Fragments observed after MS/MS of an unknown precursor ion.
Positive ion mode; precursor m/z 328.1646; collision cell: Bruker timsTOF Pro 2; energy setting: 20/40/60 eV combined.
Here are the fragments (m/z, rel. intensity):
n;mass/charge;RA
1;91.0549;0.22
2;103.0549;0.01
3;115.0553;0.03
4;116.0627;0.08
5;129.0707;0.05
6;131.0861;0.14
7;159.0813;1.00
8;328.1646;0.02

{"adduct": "[M+H]+", "precursor_ion": "C18H22N3O3+", "diagnostic_ions": "91.0549 = benzyl/tropylium", "formula": "C18H21N3O3", "smiles": "Cc1noc(C2CC(O)CN2C(=O)c2ccc3c(c2)CCCC3)n1"}
